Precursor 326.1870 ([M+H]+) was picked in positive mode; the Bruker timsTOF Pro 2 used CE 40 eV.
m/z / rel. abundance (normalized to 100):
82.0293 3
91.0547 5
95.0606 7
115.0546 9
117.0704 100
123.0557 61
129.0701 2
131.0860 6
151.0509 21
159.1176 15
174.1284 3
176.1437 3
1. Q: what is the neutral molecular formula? C19H23N3O2
2. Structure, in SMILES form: CCCC1c2ccccc2CCN1C(=O)c1nc(C)c(C)[nH]c1=O
